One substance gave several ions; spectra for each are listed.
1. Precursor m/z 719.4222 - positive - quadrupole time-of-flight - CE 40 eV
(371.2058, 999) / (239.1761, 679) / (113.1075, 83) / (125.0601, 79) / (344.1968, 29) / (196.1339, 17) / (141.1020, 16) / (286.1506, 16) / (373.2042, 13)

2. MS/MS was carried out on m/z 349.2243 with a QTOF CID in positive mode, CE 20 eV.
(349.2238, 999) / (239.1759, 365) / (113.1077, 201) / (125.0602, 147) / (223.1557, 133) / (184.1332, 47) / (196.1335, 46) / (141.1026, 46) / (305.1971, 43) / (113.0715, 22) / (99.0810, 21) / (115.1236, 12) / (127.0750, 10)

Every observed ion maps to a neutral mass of 348.2165 from 719.4222 as [2M+Na]+, 348.2170 from 349.2243 as [M+H]+.
{"formula": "C18H28N4O3", "fragments": "from the [M+H]+ precursor, 239.1759 C13H23N2O2+, 223.1557 C11H19N4O+, 184.1332 C10H18NO2+, 125.0602 C7H9O2+, 113.1077 C6H13N2+", "smiles": "CC1OCCCC1C(=O)N1CCCN(Cc2noc(C3CC3)n2)CC1"}
